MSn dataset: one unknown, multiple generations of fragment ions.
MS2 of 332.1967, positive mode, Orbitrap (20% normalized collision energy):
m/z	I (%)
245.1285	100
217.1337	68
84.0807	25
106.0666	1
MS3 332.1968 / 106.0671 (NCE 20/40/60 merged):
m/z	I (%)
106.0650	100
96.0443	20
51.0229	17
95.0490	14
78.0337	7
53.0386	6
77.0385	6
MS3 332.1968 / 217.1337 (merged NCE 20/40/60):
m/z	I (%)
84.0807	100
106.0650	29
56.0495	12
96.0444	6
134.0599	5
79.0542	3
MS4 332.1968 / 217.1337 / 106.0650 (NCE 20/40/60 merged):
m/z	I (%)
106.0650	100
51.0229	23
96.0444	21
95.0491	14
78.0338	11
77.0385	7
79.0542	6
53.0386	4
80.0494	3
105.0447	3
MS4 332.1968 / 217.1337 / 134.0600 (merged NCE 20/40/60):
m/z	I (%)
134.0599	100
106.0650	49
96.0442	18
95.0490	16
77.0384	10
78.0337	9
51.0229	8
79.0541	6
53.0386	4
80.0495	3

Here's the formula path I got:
C18H26N3O3+, minus C5H9NO2 gives C13H17N2O+, minus C6H9NO gives C7H8N+
C18H26N3O3+, minus C5H9NO2 gives C13H17N2O+, minus C5H9N gives C8H8NO+
1. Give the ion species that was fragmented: [M+H]+
2. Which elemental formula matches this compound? C18H25N3O3
3. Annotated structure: CC(C(=O)N1CCCCC1C(=O)N1CCOCC1)c1cccnc1
